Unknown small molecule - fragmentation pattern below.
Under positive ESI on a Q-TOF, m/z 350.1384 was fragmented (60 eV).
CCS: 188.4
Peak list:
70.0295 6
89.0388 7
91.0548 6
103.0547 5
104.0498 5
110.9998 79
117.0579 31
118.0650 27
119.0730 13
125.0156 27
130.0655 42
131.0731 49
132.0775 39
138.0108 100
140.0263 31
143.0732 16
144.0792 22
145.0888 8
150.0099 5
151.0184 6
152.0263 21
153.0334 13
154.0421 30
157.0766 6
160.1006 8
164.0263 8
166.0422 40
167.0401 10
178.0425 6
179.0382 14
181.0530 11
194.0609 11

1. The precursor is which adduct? [M+H]+
2. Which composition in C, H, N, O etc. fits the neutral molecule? C16H20ClN5O2
3. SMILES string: n1nc(COC)cn1CC(=O)N1CCN(c2cccc(Cl)c2)CC1
